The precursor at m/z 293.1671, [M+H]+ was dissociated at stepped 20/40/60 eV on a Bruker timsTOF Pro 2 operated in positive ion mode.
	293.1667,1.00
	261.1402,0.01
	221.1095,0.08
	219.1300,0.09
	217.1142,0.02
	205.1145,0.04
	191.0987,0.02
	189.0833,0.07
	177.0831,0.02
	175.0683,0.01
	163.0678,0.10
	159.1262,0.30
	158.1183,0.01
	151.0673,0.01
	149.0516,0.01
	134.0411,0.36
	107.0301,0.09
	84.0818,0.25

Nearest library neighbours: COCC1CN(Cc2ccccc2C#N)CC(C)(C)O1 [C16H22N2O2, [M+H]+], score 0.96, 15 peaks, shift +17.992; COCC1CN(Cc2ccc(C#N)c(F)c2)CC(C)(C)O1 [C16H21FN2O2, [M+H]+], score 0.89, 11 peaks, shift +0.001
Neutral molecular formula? C16H21FN2O2
Please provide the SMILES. COCC1CN(Cc2cc(F)ccc2C#N)CC(C)(C)O1
